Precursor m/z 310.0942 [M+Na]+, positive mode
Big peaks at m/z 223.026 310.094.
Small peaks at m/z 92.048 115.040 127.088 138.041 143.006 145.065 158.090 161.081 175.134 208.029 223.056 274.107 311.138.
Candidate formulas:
C8H19F2N5S2 (-0.1 ppm), C10H17N5O3S (-0.8 ppm), C13H13F4N3 (+1.5 ppm), C10H14FN5O4 (+7.0 ppm); 30 CHNOPSFCl formulas within 10 ppm
Which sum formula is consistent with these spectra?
C10H17N5O3S
Can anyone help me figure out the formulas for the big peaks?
223.026 C6H8N4NaO2S+
Which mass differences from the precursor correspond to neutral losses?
C4H9NO (morpholine) to 223.026
Candidate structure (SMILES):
O=S(=O)(NC1CCCn2ncnc21)N1CCOCC1
Name:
N-{5H,6H,7H,8H-[1,2,4]triazolo[1,5-a]pyridin-8-yl}morpholine-4-sulfonamide
Instrument:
Bruker timsTOF Pro 2
Collision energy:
stepped 20/40/60 eV
Collision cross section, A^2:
169.3
